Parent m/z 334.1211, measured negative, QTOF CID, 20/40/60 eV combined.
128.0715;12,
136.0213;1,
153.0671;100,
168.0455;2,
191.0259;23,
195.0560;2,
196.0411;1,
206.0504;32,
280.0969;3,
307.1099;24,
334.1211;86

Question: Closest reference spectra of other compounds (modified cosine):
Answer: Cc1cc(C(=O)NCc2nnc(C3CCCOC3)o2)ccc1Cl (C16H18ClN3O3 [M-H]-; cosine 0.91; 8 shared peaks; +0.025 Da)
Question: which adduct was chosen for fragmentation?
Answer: [M-H]-
Question: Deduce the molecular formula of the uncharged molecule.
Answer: C16H18FN3O4
Question: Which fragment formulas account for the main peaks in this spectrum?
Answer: 307.1099 C15H16FN2O4-; 153.0671 C7H9N2O2-
Question: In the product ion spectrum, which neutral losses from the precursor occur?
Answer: CHN (hydrogen cyanide) to 307.1099
Question: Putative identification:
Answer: 3-fluoro-4-methoxy-N-{[5-(oxan-3-yl)-1,3,4-oxadiazol-2-yl]methyl}benzamide
Question: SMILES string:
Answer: n1nc(CNC(=O)c2ccc(OC)c(F)c2)oc1C1CCCOC1
